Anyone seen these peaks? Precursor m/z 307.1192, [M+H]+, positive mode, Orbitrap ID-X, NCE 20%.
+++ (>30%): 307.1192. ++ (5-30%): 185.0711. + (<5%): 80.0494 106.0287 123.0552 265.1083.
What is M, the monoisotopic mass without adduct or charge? 306.1117. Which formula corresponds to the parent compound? C17H14N4O2. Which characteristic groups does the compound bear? amide; ketone; benzene ring; pyridine; indole. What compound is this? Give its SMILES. CC(=O)c1ccc2[nH]cc(C=NNC(=O)c3ccncc3)c2c1.
